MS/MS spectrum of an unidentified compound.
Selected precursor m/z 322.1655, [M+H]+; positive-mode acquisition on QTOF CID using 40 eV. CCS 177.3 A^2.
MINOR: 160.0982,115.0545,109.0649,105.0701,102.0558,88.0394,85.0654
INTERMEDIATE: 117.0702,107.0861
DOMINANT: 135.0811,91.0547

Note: [M+H]+ assumed; M = 322.1655 - 1.0073 = 321.1582 Da.
Formula: C17H23NO5, +1.9 ppm, RDBE 7 (one of 26 candidates at 10 ppm).
Top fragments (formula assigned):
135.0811 C9H11O+, loss of C8H13NO4
117.0702 C9H9+, loss of C8H15NO5
115.0545 C9H7+, loss of C8H17NO5
107.0861 C8H11+, loss of C9H13NO5
105.0701 C8H9+, loss of C9H15NO5
91.0547 C7H7+, loss of C10H17NO5
85.0654 C5H9O+, loss of C12H15NO4
Our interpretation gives 2-[2-(3-methylphenoxy)-N-(oxan-4-yl)propanamido]acetic acid (C17H23NO5): Cc1cccc(OC(C)C(=O)N(CC(=O)O)C2CCOCC2)c1
